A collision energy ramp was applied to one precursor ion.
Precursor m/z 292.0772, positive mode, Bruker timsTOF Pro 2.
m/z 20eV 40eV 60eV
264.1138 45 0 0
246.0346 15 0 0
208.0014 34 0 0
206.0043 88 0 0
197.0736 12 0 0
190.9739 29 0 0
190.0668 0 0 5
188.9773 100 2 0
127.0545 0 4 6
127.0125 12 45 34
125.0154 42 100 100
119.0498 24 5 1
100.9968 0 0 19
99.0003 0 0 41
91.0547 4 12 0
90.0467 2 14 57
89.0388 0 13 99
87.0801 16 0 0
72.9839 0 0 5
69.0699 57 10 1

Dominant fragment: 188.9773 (C7H6ClO2S+) at low energy, 125.0154 (C7H6Cl+) at high energy.
{"adduct": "[M+H]+", "formula": "C12H18ClNO3S", "smiles": "CCC(CCO)NS(=O)(=O)c1cccc(Cl)c1C"}
